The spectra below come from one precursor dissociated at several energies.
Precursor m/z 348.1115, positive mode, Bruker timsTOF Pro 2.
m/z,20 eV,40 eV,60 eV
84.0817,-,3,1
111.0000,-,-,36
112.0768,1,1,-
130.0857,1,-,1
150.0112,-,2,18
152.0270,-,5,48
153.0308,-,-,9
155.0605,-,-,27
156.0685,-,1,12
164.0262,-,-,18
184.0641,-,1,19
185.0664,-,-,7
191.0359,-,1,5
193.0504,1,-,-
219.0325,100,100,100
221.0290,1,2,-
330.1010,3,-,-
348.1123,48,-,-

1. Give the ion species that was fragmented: [M+H]+
2. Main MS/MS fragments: 219.0325 C11H8ClN2O+, 156.0685 C10H8N2+, 155.0605 C10H7N2+, 111.0000 C6H4Cl+
3. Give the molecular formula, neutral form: C17H18ClN3O3
4. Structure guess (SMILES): Cc1c(C(=O)N2CCCC(C(=O)O)C2)cnn1-c1cccc(Cl)c1
